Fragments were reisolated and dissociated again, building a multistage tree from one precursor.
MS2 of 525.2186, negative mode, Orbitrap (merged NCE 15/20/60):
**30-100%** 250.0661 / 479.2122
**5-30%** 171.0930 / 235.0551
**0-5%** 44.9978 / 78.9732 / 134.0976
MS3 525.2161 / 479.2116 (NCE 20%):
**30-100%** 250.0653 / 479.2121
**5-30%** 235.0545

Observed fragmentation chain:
C27H33N4O5S-, minus CH2O2 gives C26H31N4O3S-
1. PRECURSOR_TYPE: [M+HCOO]-
2. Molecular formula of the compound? C26H32N4O3S
3. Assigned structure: Cc1cc(C)c(NC(=O)C2CCN(S(=O)(=O)c3c(C)nn(-c4ccccc4)c3C)CC2)c(C)c1
4. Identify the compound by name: 1-[(3,5-DIMETHYL-1-PHENYL-1H-PYRAZOL-4-YL)SULFONYL]-N-(2,4,6-TRIMETHYLPHENYL)PIPERIDINE-4-CARBOXAMIDE
